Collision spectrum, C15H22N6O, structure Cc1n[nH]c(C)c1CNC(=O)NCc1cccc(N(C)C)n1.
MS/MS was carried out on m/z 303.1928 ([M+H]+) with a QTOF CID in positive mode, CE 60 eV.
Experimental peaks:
Product m/z:
68.051 77.039 79.054 80.050 92.050 94.066 97.077 106.066 109.077 119.061 120.069 135.092
intensity:
0.16 0.10 0.07 0.07 0.10 1.00 0.13 0.74 0.94 0.05 0.26 0.51
annotation:
- [C6H5+] - [C5H6N+] [C6H6N+] [C6H8N+] [C5H9N2+] [C7H8N+] [C6H9N2+] [C7H7N2+] [C7H8N2+] [C8H11N2+]
